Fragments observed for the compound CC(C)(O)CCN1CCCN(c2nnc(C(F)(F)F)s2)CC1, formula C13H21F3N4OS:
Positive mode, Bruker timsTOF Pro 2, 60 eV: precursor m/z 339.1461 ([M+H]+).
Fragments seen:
mass_to_charge = [86.0062, 96.0061, 100.0221, 123.0172, 127.0332, 152.9736, 169.0049, 179.9842, 182.0006, 195.0205, 196.0162, 208.0158, 210.0314, 222.0315, 236.0473]
int = [2.3, 3.2, 4.4, 7.2, 4.2, 9.9, 4.9, 5.7, 51.9, 4.4, 7.0, 12.6, 26.0, 100.0, 7.0]
ion = ["", "", "", "", "", "C3F3N2S+", "", "C4HF3N3S+", "C4H3F3N3S+", "C6H6F3N2S+", "C5H5F3N3S+", "C6H5F3N3S+", "C6H7F3N3S+", "C7H7F3N3S+", "C8H9F3N3S+"]
CCS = 167.2
